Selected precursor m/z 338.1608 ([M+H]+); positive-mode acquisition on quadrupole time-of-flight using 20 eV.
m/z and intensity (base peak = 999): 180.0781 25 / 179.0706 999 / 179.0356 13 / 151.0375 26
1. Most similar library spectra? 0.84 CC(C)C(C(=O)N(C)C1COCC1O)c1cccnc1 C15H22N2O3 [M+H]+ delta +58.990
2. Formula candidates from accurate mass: C12H24ClF4N3O (-2.6 ppm), C17H23NO6 (+2.9 ppm), C13H25ClFN5S (+9.5 ppm); 35 CHNOPSFCl formulas within 10 ppm
3. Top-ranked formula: C17H23NO6
4. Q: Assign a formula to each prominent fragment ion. 179.0706 C10H11O3+
5. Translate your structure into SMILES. CCOc1cc(C(=O)N(CC(=O)O)C2CCOCC2)ccc1OC
